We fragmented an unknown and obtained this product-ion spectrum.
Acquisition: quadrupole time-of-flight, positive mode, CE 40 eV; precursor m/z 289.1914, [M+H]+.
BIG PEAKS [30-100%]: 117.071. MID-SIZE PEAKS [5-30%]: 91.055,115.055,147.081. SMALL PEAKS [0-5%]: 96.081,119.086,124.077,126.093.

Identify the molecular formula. C17H24N2O2. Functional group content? amide; tertiary amine; benzene ring; piperidine. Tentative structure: NC(=O)CC1CCCN(Cc2cccc3c2CCOC3)C1.
